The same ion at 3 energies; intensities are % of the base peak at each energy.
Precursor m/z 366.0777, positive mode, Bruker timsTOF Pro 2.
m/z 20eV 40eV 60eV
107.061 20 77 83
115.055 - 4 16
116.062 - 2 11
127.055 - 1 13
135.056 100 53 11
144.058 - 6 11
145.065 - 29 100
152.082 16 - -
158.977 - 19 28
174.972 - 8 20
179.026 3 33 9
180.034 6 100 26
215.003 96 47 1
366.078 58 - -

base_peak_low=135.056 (C7H7N2O+); base_peak_high=145.065 (C10H9O+)
1. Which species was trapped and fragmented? [M+H]+
2. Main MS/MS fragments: 215.003 C10H9Cl2O+; 179.026 C10H8ClO+; 174.972 C7H5Cl2O+; 158.977 C7H5Cl2+; 152.082 C7H10N3O+; 145.065 C10H9O+; 135.056 C7H7N2O+; 107.061 C6H7N2+
3. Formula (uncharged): C17H17Cl2N3O2
4. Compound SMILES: O=C(CCc1ccncn1)NC1CCCOc2c1ccc(Cl)c2Cl
